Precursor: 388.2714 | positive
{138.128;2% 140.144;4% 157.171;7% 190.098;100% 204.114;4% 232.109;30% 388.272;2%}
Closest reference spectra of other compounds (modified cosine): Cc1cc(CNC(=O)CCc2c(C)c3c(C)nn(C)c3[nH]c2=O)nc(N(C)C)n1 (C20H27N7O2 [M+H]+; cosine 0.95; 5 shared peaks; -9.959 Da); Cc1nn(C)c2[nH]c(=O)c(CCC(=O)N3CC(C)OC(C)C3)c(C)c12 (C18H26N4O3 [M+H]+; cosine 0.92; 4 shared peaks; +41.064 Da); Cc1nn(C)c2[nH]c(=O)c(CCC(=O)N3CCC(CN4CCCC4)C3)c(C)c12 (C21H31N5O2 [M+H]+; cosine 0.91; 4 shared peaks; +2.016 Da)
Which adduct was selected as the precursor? [M+H]+
Formula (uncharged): C21H33N5O2
Which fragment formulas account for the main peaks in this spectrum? 232.109 C12H14N3O2+; 204.114 C11H14N3O+; 190.098 C10H12N3O+; 157.171 C9H21N2+; 140.144 C9H18N+
Calculate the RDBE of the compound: 8
Structure, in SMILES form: Cc1nn(C)c2[nH]c(=O)c(CCC(=O)NCC3CCN(CC(C)C)C3)c(C)c12
Instrument: Bruker timsTOF Pro 2
Energy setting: 40 eV
Collision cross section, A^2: 198.6
